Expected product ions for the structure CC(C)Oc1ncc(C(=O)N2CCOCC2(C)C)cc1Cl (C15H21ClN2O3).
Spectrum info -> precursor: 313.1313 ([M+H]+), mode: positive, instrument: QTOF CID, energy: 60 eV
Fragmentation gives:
155.9853  100 [C6H3ClNO2+], 127.9903  90 [C5H3ClNO+], 72.9838  88, 99.9952  27 [C4H3ClN+], 92.0372  6, 155.0011  5 [C6H4ClN2O+], 100.9788  4, 92.9974  3, 127.0058  2 [C5H4ClN2+], 199.0267  2 [C8H8ClN2O2+]
